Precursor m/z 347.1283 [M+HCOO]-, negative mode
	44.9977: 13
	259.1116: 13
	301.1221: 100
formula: C13H22N2O4S
fragments: 301.1221 C13H21N2O4S-, 259.1116 C11H19N2O3S-
smiles: CC(=O)N1CCCCC1C(=O)NCC1(S(C)(=O)=O)CC1
name: 1-acetyl-N-[(1-methanesulfonylcyclopropyl)methyl]piperidine-2-carboxamide
instrument: Orbitrap ID-X
collision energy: 20% (normalized)
